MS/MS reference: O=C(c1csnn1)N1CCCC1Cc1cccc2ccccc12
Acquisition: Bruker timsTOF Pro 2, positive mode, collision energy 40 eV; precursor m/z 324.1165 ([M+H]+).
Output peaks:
84.9748 11, 112.9810 18 (C3HN2OS+), 141.0702 100 (C11H9+), 142.0074 16 (C4H4N3OS+), 153.0701 28 (C12H9+), 165.0702 28 (C13H9+), 166.0774 22 (C13H10+), 167.0856 40 (C13H11+), 178.0782 8 (C14H10+), 180.0936 25 (C14H12+), 193.1008 12 (C15H13+), 195.1171 30 (C15H15+)
